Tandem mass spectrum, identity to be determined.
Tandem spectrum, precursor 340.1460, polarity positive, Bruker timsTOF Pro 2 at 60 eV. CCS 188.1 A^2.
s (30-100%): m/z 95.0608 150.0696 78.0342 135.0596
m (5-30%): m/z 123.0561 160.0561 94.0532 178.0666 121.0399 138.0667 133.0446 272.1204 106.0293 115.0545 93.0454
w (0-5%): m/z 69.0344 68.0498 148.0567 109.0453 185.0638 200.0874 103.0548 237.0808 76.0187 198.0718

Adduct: [M+H]+
Neutral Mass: 339.1383
Precursor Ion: C19H19FN3O2+
Fragments: 178.0666 C10H9FNO+, 160.0561 C10H7FN+, 135.0596 C9H8F+, 95.0608 C5H7N2+, 78.0342 C5H4N+
Formula: C19H18FN3O2
Rdbe: 12
Groups: amide; benzene ring; pyridine; aryl fluoride
Smiles: O=C(Nc1cc(C(=O)N2CCc3c(F)cccc3C2)ccn1)C1CC1
